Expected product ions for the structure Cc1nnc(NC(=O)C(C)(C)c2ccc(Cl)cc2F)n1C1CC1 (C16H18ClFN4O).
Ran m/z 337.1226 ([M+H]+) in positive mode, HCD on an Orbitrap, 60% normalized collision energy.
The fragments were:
Masse 139.098 Int. 0.08
Masse 143.006 Int. 1.00
Masse 171.037 Int. 0.26
